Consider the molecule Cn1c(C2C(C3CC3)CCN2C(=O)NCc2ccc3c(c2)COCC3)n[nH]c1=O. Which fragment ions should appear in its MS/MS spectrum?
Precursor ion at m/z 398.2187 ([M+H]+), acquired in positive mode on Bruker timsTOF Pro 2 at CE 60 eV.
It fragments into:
strong (>30%): 91.0548 [C7H7+] 100.0511 [C3H6N3O+] 110.0970 [C7H12N+] 115.0549 [C9H7+] 117.0704 [C9H9+]
medium (5-30%): 68.0504 69.0582 77.0394 [C6H5+] 79.0551 [C6H7+] 81.0708 [C6H9+] 93.0705 [C7H9+] 112.0513 [C4H6N3O+]
CCS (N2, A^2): 182.8
